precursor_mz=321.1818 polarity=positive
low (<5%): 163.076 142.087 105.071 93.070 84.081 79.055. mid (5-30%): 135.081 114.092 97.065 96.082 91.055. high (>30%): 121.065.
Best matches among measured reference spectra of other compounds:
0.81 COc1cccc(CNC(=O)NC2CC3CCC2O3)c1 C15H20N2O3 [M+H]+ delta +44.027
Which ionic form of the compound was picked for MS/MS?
[M+H]+
What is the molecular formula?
C17H24N2O4
Groups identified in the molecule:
amide; methoxy; benzene ring
Molecular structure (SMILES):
C(=O)(CCc1ccccc1OC)NCC1(C(N)=O)CCOCC1
Instrument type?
Bruker timsTOF Pro 2
Which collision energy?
40 eV
